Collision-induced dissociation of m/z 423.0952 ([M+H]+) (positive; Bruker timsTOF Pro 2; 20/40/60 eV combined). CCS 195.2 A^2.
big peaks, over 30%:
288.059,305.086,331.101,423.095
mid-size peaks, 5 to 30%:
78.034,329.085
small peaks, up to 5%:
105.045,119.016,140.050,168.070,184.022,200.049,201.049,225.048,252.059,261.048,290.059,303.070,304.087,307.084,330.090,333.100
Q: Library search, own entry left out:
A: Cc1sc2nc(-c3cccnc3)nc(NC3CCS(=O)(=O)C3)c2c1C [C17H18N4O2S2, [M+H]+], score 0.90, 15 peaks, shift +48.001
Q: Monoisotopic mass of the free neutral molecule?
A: 422.0871
Q: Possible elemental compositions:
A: C20H18Cl2F2N4 (+0.6 ppm), C21H18N4O2S2 (+1.9 ppm), C11H16F2N10O2S2 (+2.9 ppm), C18H19ClF4N2OS (+8.6 ppm), C13H19N4O10P (+9.6 ppm); 280 CHNOPSFCl formulas within 10 ppm
Q: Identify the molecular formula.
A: C21H18N4O2S2
Q: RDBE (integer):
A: 15
Q: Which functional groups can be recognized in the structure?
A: sulfone, benzene ring, pyridine, thiophene, pyrimidine
Q: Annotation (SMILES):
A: O=S1(=O)CCC(Nc2nc(-c3ccccn3)nc3scc(-c4ccccc4)c23)C1
